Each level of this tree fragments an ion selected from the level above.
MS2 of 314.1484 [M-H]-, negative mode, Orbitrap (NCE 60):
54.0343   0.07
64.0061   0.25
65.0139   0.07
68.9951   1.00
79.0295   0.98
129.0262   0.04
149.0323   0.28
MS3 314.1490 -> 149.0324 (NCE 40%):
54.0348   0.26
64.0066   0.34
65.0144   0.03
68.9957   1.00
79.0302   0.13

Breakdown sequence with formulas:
C15H19F3N3O- -(C10H15NO)-> C5H4F3N2-
Formula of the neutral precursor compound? C15H20F3N3O. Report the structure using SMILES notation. Cn1nc(C(F)(F)F)cc1C(=O)NC(C)C1CC2CCC1C2.
